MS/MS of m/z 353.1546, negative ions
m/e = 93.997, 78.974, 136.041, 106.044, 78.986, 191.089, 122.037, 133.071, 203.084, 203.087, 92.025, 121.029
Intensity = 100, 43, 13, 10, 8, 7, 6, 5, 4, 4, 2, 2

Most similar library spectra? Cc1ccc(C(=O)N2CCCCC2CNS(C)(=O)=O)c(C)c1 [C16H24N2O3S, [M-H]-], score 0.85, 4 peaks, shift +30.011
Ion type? [M-H]-
MolecularFormula: C17H26N2O4S
Propose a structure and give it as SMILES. CS(=O)(=O)NC1CCCCC1NCc1cccc2c1OCCCO2
Which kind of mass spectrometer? Bruker timsTOF Pro 2
CE: 60 eV
CCS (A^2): 179.4
